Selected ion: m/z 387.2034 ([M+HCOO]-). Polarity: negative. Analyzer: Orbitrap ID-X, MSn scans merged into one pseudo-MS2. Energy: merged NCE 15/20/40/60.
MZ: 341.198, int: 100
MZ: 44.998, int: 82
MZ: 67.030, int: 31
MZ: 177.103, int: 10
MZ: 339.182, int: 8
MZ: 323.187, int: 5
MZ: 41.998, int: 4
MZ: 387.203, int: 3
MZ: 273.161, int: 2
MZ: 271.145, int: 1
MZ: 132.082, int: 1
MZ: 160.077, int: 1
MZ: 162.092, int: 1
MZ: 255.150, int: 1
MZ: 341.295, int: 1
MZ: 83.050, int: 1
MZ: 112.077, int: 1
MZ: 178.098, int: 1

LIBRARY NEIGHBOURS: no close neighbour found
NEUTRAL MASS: 342.2056
FORMULA: C19H26N4O2
DIAGNOSTIC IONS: 41.998 = cyanate
GROUPS: amide; alcohol; pyridine; pyrazole
SMILES: Cc1cc(CCC(=O)NC2CC(Cn3cccn3)CC2O)cc(C)n1
